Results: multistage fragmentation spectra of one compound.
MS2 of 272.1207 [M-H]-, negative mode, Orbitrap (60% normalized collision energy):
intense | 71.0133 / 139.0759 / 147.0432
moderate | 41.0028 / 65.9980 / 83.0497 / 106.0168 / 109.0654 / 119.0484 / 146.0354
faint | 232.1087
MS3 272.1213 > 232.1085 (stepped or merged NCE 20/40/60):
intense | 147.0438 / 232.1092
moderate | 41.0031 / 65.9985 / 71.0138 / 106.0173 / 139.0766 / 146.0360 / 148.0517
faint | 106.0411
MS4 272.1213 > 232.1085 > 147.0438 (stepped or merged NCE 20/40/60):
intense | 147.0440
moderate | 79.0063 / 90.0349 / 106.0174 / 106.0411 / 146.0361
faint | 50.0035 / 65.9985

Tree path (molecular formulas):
C12H16F2N3O2- -(F2H2)-> C12H14N3O2- -(C5H9O)-> C7H5N3O-
FORMULA: C12H17F2N3O2
NAME: N-[3-(difluoromethyl)-5-methyl-1H-pyrazol-4-yl]-2-(oxan-4-yl)acetamide
SMILES: Cc1[nH]nc(C(F)F)c1NC(=O)CC1CCOCC1
